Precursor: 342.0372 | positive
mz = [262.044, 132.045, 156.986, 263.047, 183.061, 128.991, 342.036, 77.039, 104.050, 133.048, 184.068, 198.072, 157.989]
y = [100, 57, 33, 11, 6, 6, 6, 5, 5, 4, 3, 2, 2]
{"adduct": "[M+H]+", "neutral_mass": "341.0289", "candidate_formulas": "C14H5F2N7S (+1.2 ppm), C15H13ClFNO3S (+3.1 ppm), C13H15ClF3NS2 (+3.7 ppm), C8H13ClF4N3O3P (-5.8 ppm); 114 CHNOPSFCl formulas within 10 ppm", "formula": "C15H13ClFNO3S", "fragments": "262.044 C14H10ClFNO+, 156.986 C7H3ClFO+, 128.991 C6H3ClF+, 104.050 C7H6N+", "smiles": "CS(=O)(=O)Cc1cccc(NC(=O)c2ccc(Cl)cc2F)c1", "name": "4-chloro-2-fluoro-N-[3-(methanesulfonylmethyl)phenyl]benzamide", "instrument": "Bruker timsTOF Pro 2", "collision_energy": "stepped 20/40/60 eV", "ccs": "172.3"}
